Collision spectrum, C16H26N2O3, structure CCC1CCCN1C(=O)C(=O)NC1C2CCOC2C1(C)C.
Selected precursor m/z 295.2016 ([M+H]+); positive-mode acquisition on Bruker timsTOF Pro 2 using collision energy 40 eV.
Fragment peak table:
<pre>
(77.0389,4) = C6H5+
(79.0548,19) = C6H7+
(81.0702,9) = C6H9+
(83.0497,19) = C5H7O+
(83.0860,21) = C6H11+
(91.0547,27) = C7H7+
(93.0713,5) = C7H9+
(95.0862,32) = C7H11+
(97.0653,28) = C6H9O+
(97.1020,6) = C7H13+
(98.0971,34) = C6H12N+
(100.1124,8) = C6H14N+
(105.0708,13) = C8H9+
(107.0861,33) = C8H11+
(125.0967,100) = C8H13O+
(126.0926,76) = C7H12NO+
</pre>
